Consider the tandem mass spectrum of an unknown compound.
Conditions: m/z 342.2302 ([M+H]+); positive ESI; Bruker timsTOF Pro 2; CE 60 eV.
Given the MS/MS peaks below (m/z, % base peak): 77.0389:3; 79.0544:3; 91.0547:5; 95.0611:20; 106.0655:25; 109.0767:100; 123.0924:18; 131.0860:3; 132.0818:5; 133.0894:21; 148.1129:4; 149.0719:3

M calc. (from [M+H]+): 342.2302 - 1.0073 = 341.2229 Da
Tolerance 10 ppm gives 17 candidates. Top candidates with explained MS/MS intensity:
C16H28FN5O2 +0.6 ppm, 100%
C17H32N3O2P -0.9 ppm, 100%
C18H32ClN3O -1.4 ppm, 95%
C19H27N5O +4.0 ppm, 100%
C16H31N5OS -5.9 ppm, 100%
Tie-break: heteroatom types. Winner C19H27N5O (+4.0 ppm, RDBE 9); runner-up C16H28FN5O2 needs more element kinds.
Can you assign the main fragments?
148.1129 C10H14N+, loss of C9H14N4O
133.0894 C9H11N+, loss of C10H17N4O
132.0818 C9H10N+, loss of C10H18N4O
123.0924 C7H11N2+, loss of C12H17N3O
109.0767 C6H9N2+, loss of C13H19N3O
106.0655 C7H8N+, loss of C12H20N4O
95.0611 C5H7N2+, loss of C14H21N3O
91.0547 C7H7+, loss of C12H21N5O; benzyl/tropylium
77.0389 C6H5+, loss of C13H23N5O; phenyl
Possible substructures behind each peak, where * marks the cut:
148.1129 *Cc1cccc(NC(C)C)c1
133.0894 *c1cccc(NC(C)C)c1
132.0818 *c1cccc(NC(C)C)c1
91.0547 *Cc1cccc(*)c1
The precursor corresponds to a C19H27N5O species with structure CC(C)Nc1cccc(CNC(=O)N2CCCc3c(cnn3C)C2)c1.
